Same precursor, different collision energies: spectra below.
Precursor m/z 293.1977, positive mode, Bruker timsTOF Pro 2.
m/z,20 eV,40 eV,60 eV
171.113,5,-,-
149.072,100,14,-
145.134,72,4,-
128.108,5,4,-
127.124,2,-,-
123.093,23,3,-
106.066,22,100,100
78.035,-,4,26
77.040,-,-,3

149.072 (C8H9N2O+) dominates at low energy and 106.066 (C7H8N+) at high energy.
Adduct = [M+H]+
Formula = C15H24N4O2
Smiles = CCC(C)NC(=O)CCNC(=O)NC(C)c1ccccn1
